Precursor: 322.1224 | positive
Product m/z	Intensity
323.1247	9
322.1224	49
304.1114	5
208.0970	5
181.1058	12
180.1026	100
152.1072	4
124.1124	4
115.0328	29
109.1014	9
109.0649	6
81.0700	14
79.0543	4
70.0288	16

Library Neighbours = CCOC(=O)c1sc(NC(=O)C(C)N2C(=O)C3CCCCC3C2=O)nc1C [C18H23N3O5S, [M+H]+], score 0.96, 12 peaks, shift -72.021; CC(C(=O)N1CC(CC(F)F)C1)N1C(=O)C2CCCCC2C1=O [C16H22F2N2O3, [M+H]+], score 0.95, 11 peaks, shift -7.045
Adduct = [M+H]+
Candidate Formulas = C15H16F5NO (-0.3 ppm), C15H19N3O3S (+1.3 ppm), C11H19N3O8 (-6.5 ppm); 50 CHNOPSFCl formulas within 10 ppm
Formula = C15H19N3O3S
Precursor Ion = C15H20N3O3S+
Name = (2S)-2-(1,3-dioxo-octahydro-1H-isoindol-2-yl)-N-(5-methyl-1,3-thiazol-2-yl)propanamide
Smiles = Cc1cnc(NC(=O)C(C)N2C(=O)C3CCCCC3C2=O)s1
Instrument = Bruker timsTOF Pro 2
Collision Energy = 20/40/60 eV combined
Ccs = 175.1
